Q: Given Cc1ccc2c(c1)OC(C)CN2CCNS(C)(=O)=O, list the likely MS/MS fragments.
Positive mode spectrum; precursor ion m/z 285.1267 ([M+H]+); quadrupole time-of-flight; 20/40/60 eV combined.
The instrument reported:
# major
134.0606	163.0999	176.1077	285.1277
# moderate
77.0390	79.0546	107.0496	122.0275	122.0608	146.0969	148.0762	161.0838	162.0915	175.0995	190.1235	206.1420
